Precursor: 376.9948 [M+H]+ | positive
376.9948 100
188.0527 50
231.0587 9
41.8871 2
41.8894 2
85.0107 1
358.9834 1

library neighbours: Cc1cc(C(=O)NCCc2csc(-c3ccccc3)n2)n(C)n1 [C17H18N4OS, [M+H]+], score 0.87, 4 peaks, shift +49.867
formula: C16H13BrN2O2S
precursor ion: C16H14BrN2O2S+
fragments: 231.0587 C12H11N2OS+; 188.0527 C11H10NS+
rdbe: 11
smiles: O=C(NCCc1csc(-c2ccccc2)n1)c1ccc(Br)o1
instrument: Orbitrap ID-X
collision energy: 20% (normalized)
